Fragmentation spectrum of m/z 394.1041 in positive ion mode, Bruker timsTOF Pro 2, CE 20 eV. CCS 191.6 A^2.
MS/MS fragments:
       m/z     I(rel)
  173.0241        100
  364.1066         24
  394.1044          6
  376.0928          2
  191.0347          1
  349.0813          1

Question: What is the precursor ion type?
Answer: [M+H]+
Question: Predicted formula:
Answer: C20H15N3O6
Question: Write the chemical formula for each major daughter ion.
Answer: 173.0241 C10H5O3+
Question: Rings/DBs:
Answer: 15
Question: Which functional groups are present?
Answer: amide, methoxy, benzene ring
Question: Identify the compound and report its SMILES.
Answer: c1cccc2oc(=O)c(C(=O)Nc3nonc3-c3ccc(OC)c(OC)c3)cc12
